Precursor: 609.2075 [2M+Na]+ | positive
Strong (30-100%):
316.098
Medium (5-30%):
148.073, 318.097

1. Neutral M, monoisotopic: 293.1086
2. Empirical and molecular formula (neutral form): C15H19NO3S
3. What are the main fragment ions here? 316.098 C15H19NNaO3S+; 148.073 C7H11NNaO+
4. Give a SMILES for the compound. C1CC1N(CC(C)C(=O)O)C(=O)C1CC1c1ccsc1
5. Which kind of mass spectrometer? Bruker timsTOF Pro 2
6. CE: stepped 20/40/60 eV
7. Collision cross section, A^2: 242.0
